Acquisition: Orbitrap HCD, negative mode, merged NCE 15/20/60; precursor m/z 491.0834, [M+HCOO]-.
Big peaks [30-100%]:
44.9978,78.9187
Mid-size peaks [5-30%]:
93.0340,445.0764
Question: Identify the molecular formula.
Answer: C21H23BrN2O4
Question: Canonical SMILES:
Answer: c1(C(=O)NCC2CCN(C(=O)Oc3ccccc3)CC2)cc(OC)ccc1Br
